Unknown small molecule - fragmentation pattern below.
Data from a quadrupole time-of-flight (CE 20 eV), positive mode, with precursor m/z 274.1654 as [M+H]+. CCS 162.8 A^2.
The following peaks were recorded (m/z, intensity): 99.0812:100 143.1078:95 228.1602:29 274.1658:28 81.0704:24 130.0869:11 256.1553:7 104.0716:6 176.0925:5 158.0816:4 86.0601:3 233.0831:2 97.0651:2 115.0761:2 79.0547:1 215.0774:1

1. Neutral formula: C13H23NO5
2. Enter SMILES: CC(OCC1CCCCO1)C(=O)NC(C)(C)C(=O)O
